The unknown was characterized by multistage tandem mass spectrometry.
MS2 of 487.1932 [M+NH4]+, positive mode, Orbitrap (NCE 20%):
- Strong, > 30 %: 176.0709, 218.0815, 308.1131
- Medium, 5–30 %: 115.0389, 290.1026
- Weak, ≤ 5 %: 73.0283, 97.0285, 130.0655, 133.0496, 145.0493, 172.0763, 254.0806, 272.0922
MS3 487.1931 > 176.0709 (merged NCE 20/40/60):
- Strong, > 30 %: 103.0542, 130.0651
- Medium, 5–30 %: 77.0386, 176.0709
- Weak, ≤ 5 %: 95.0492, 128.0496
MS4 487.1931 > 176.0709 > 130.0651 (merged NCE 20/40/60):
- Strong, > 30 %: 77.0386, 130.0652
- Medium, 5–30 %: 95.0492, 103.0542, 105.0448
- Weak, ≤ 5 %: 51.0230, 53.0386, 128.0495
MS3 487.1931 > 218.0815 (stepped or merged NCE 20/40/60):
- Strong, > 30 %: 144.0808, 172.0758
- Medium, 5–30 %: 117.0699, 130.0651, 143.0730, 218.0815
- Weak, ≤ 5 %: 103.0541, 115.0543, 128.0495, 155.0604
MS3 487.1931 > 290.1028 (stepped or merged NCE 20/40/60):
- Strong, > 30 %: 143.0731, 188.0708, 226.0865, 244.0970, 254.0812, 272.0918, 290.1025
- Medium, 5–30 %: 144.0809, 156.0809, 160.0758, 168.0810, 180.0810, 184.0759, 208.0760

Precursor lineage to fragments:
C21H31N2O11+ -(C11H21NO9)-> C10H10NO2+ -(CH2O2)-> C9H8N+
C21H31N2O11+ -(C9H19NO8)-> C12H12NO3+
C21H31N2O11+ -(C6H15NO6)-> C15H16NO5+
1. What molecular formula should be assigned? C21H27NO11
2. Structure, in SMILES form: O=C(O)Cc1cn(C2OCC(O)C(O)C2OC2OC(CO)C(O)C(O)C2O)c2ccccc12
